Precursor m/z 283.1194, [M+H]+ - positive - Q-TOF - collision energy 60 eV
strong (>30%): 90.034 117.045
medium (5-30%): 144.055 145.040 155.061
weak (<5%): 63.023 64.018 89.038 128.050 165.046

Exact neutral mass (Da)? 282.1117. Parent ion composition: C15H15N4O2+. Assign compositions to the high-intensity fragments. 145.040 C8H5N2O+, 117.045 C7H5N2+, 90.034 C6H4N+. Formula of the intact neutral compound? C15H14N4O2. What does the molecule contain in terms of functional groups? amide; benzene ring; pyridine; pyrazole. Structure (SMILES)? CCOc1ncccc1NC(=O)c1cccc2cn[nH]c12.
